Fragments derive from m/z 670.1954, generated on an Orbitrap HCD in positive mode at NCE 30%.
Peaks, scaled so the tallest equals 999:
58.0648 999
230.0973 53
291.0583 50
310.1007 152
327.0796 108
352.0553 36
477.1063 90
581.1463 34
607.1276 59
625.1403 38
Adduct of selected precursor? [M+H]+
For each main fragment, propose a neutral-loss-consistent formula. 327.0796 C17H15N2O3S+, 310.1007 C17H16N3OS+, 58.0648 C3H8N+
Which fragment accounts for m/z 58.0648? C3H8N+
Which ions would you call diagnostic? 58.0648 = dimethyliminium
Formula: C35H32FN5O4S2
What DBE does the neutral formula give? 22
Putative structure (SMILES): CN(C)CC#Cc1ccc(OCCCc2sc(N3CCc4cccc(C(=O)Nc5nc6ccccc6s5)c4C3)nc2C(=O)O)c(F)c1
